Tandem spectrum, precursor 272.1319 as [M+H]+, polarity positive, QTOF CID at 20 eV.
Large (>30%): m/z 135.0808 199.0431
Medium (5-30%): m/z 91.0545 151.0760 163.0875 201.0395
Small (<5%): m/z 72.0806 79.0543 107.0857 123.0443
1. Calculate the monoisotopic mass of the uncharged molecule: 271.1242
2. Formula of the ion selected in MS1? C13H22NO3S+
3. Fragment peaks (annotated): 199.0431 C9H11O3S+; 135.0808 C9H11O+; 91.0545 C7H7+
4. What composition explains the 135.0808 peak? C9H11O+
5. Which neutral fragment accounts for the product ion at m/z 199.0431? C4H11N
6. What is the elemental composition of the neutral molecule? C13H21NO3S
7. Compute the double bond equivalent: 4
8. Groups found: sulfonamide, benzene ring
9. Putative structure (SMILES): CCOc1ccc(S(=O)(=O)NCC(C)C)cc1C
